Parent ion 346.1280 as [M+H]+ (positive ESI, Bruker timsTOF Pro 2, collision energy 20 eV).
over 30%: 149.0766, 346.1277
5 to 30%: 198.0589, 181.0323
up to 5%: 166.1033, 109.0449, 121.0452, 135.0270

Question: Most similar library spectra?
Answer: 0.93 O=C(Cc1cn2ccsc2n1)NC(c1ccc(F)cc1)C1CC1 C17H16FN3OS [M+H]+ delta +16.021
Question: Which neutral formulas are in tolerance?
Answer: C16H21F2NO3S (-0.9 ppm), C14H15F4N5O (-1.6 ppm), C19H20FNO2S (+2.4 ppm), C12H25Cl2N3O4 (-4.3 ppm), C12H25FNO5PS (+9.3 ppm); 66 CHNOPSFCl formulas within 10 ppm
Question: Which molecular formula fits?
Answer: C19H20FNO2S
Question: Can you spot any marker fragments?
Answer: 109.0449 = fluorobenzyl
Question: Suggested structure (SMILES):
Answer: O=S1(=O)CCC(NCC2(c3ccccc3F)CC2)c2ccccc21
